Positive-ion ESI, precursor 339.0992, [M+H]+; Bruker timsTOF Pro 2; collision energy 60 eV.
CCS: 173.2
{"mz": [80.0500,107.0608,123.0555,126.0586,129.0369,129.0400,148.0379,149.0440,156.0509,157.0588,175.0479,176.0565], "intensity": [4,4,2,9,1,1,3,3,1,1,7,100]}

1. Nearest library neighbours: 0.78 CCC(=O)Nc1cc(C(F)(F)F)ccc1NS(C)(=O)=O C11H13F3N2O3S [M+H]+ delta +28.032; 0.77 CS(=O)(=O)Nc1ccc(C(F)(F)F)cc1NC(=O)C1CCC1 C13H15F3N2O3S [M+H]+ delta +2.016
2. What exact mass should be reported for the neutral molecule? 338.0912
3. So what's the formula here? C13H17F3N2O3S
4. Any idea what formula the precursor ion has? C13H18F3N2O3S+
5. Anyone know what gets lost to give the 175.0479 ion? C6H12O3S
6. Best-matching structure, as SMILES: CC(C)CC(=O)Nc1cc(C(F)(F)F)ccc1NS(C)(=O)=O
7. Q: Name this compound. N-[2-methanesulfonamido-5-(trifluoromethyl)phenyl]-3-methylbutanamide
